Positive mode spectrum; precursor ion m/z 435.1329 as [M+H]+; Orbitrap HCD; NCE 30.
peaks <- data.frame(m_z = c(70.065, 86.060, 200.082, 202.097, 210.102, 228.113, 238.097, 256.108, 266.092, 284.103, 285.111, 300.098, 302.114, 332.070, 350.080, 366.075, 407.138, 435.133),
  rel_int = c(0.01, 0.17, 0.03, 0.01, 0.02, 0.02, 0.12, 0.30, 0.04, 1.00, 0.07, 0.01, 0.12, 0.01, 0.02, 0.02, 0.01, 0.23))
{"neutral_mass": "434.1260", "formula": "C19H22N4O6S", "smiles": "COc1ccc(-c2c(C)nn3c2NC(=O)CCC3=O)cc1S(=O)(=O)N1CCOCC1", "name": "3-[4-METHOXY-3-(MORPHOLINE-4-SULFONYL)PHENYL]-2-METHYL-4H,5H,6H,7H,8H-PYRAZOLO[1,5-A][1,3]DIAZEPINE-5,8-DIONE"}
